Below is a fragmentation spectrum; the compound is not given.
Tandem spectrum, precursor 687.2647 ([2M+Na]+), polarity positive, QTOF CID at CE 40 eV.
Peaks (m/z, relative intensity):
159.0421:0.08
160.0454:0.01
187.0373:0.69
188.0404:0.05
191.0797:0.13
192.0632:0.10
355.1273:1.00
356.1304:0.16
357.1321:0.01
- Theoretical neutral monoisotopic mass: 332.1372
- Which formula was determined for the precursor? C34H40N4NaO10+
- Top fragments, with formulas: 355.1273 C17H20N2NaO5+; 191.0797 C8H12N2NaO2+; 187.0373 C9H8NaO3+
- Assign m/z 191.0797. C8H12N2NaO2+
- Determine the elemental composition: C17H20N2O5
- Compute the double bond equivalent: 9
- Contained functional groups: carboxylic acid, amide, methoxy, benzene ring
- Translate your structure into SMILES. COc1ccc(C(NC(=O)c2cc(C(C)(C)C)on2)C(=O)O)cc1
